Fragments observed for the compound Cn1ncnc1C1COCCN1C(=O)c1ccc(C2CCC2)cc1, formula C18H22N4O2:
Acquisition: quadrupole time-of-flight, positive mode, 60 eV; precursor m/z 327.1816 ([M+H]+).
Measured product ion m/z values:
m/z (Th)	INTENSITY
159.081	3
131.049	100
103.054	58
102.047	2
77.039	16
Collision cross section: 182.3
